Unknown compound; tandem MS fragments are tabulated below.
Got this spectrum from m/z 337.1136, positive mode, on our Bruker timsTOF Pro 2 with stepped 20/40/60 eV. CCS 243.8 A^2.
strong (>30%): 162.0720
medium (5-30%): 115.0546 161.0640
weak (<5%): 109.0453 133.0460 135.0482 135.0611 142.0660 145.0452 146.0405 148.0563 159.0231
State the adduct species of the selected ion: [M+H]+. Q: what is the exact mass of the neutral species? 336.1056. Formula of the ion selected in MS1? C15H18FN4O2S+. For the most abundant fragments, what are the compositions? 162.0720 C10H9FN+; 148.0563 C9H7FN+; 115.0546 C9H7+. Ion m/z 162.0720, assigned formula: C10H9FN+. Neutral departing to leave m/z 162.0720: C5H9N3O2S. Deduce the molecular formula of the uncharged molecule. C15H17FN4O2S. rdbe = 9. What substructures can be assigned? sulfonamide, benzene ring, indole, pyrazole, aryl fluoride. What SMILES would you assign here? CCn1cc(S(=O)(=O)NCCc2c[nH]c3ccc(F)cc23)cn1.
